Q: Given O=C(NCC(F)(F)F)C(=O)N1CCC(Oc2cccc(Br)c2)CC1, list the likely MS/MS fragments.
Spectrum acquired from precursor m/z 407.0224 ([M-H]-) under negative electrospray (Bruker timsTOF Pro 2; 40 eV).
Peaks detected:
76.0008  46 | 78.9198  276 | 103.9953  222 | 124.0001  56 | 170.9451  999
Ion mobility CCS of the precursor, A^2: 189.6
